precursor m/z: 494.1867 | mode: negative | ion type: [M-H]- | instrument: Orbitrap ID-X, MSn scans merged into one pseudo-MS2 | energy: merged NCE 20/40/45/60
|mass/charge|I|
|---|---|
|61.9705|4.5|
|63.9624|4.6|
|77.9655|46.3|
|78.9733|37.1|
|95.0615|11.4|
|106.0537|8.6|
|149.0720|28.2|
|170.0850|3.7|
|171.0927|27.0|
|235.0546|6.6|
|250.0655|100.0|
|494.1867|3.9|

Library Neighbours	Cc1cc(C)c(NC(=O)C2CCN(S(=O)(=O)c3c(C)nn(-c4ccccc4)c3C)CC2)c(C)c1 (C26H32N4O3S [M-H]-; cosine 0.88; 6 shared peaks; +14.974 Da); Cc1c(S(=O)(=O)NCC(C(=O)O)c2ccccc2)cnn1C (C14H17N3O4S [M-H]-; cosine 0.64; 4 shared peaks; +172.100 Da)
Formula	C25H29N5O4S
Name	1-[(3,5-DIMETHYL-1-PHENYL-1H-PYRAZOL-4-YL)SULFONYL]-N-(4-ACETAMIDOPHENYL)PIPERIDINE-4-CARBOXAMIDE
Smiles	CC(=O)Nc1ccc(NC(=O)C2CCN(S(=O)(=O)c3c(C)nn(-c4ccccc4)c3C)CC2)cc1
